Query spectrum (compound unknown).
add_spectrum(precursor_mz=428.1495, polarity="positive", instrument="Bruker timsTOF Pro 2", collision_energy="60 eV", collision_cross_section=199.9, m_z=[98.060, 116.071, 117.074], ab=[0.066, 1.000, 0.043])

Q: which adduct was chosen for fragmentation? [M+H]+. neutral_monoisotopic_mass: 427.1413. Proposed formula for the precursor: C18H26N3O7S+. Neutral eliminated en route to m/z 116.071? C13H16N2O5S. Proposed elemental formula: C18H25N3O7S. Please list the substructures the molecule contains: amide, alcohol, tertiary amine, sulfonamide, benzene ring, piperazine, pyrrolidine. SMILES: S(=O)(=O)(c1ccc2c(c1)OCCO2)N1CCN(C(=O)CN2CC(O)C(O)C2)CC1.
